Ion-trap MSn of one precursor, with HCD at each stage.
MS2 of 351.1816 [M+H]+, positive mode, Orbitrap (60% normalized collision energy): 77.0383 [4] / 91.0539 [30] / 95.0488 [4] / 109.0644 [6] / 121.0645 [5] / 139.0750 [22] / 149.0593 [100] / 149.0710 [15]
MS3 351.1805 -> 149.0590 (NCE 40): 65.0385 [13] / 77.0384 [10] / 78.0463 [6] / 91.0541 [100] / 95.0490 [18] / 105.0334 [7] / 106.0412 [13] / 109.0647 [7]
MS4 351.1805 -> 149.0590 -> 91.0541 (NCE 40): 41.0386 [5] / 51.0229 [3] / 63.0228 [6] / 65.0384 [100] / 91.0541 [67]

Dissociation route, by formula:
C20H23N4O2+ -(C11H14N4)-> C9H9O2+ -(C2H2O2)-> C7H7+
Formula: C20H22N4O2
Smiles: COc1cc(C(=O)N2CCC(c3nc4cccnc4n3C)C2)ccc1C
Name: 1-(3-METHOXY-4-METHYLBENZOYL)-3-{3-METHYL-3H-IMIDAZO[4,5-B]PYRIDIN-2-YL}PYRROLIDINE
